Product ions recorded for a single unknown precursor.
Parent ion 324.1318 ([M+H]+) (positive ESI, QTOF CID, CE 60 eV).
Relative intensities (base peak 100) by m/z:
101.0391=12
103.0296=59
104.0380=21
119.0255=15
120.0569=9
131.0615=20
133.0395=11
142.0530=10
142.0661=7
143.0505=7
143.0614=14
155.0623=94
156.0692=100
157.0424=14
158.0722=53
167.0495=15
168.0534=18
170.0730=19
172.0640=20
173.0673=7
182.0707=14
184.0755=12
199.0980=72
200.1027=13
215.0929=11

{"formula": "C14H13N9O", "groups": "pyridine; pyrazole", "smiles": "Cc1cc(C)n(-c2ccc(-c3noc(Cn4cnnn4)n3)cn2)n1"}
